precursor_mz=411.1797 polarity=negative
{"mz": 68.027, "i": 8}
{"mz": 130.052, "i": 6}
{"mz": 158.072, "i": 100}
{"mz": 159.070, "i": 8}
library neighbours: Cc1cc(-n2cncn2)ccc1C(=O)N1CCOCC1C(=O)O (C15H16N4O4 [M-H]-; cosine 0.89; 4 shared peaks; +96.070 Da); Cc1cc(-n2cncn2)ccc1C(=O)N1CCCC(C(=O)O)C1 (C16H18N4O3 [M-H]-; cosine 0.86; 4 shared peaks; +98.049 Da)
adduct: [M+HCOO]-
formula: C19H22N6O2
smiles: C1(O)CC(Cn2cccn2)CC1NC(=O)Cc1ccc(-n2cnnc2)cc1
instrument: Bruker timsTOF Pro 2
collision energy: 60 eV
ccs: 280.8
